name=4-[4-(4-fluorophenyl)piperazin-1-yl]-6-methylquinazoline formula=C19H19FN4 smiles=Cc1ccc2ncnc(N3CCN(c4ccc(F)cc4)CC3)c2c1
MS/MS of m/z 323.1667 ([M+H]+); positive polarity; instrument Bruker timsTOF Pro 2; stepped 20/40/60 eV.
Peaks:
DOMINANT [above 30% of base peak]	145.0767 [C9H9N2+] / 159.0922 [C10H11N2+] / 186.1034 [C11H12N3+] / 323.1676 [C19H20FN4+]
INTERMEDIATE [5-30%]	91.0547 / 118.0655 [C8H8N+] / 142.0658 [C10H8N+]
MINOR [below 5%]	144.0685 [C9H8N2+]
